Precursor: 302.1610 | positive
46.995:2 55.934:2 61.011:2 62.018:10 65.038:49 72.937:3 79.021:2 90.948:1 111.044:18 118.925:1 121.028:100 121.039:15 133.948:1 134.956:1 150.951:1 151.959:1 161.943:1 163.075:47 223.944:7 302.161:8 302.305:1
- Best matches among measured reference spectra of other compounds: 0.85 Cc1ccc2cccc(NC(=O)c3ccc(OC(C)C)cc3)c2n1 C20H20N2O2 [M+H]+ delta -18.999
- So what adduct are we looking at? [M+H]+
- Determine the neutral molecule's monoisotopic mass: 301.1539
- Formula: C15H19N5O2
- Which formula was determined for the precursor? C15H20N5O2+
- Elucidated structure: CC(C)Oc1ccc(C(=O)N2CCC(c3nn[nH]n3)C2)cc1
- Instrument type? Orbitrap ID-X, MSn scans merged into one pseudo-MS2
- Which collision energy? stepped or merged NCE 15/20/40/60
